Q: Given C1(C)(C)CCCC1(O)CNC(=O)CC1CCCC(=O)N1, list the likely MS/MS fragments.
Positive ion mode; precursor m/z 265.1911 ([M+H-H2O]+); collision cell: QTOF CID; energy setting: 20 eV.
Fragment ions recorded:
+++, >30% at m/z 140.071, 169.097, 265.192.
++, 5-30% at m/z 98.060, 109.103, 157.097, 168.139.
+, <5% at m/z 126.126.
